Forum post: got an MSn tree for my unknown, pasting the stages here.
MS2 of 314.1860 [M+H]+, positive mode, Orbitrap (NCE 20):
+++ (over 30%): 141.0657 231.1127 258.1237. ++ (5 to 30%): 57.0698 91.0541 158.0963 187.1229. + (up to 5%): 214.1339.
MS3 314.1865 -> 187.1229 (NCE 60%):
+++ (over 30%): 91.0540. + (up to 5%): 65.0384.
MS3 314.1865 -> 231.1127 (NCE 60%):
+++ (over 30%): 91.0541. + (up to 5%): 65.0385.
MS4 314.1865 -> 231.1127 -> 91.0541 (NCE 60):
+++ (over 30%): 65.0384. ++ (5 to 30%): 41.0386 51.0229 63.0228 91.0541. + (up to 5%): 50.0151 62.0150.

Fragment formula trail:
C18H24N3O2+ -(C6H9NO2)-> C12H15N2+
C18H24N3O2+ -(C5H9N)-> C13H15N2O2+ -(C6H8N2O2)-> C7H7+
- Which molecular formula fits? C18H23N3O2
- Top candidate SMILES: CC(C)(C)OC(=O)N1CC2CC1C(C#N)N2Cc1ccccc1
